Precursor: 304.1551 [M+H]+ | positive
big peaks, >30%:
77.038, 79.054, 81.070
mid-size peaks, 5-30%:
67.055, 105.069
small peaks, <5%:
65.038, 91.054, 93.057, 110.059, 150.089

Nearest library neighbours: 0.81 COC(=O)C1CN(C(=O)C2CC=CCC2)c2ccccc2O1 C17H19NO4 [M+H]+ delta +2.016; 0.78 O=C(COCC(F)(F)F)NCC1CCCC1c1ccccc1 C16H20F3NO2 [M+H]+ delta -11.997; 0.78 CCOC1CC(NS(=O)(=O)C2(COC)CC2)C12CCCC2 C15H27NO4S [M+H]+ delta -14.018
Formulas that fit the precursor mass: C18H17N5 (-1.9 ppm), C17H21NO4 (+2.5 ppm), C11H22N5O3P (+5.9 ppm), C7H23Cl2N9 (+8.2 ppm); 23 CHNOPSFCl formulas within 10 ppm
Predicted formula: C17H21NO4
Telltale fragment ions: 77.038 = phenyl
SMILES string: CC(COc1ccccc1)(NC(=O)C1CC1C1CC1)C(=O)O
Which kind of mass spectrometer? Bruker timsTOF Pro 2
Collision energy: 60 eV
CCS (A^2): 176.5
